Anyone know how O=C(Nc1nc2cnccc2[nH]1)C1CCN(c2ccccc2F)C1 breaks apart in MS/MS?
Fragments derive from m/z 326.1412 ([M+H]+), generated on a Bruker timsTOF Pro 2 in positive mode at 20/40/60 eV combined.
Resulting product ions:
95.029(3), 108.056(3), 122.040(10), 135.067(100), 147.067(12), 161.046(5), 162.072(2), 164.088(13), 192.082(8), 203.093(3), 215.092(4), 326.142(63)
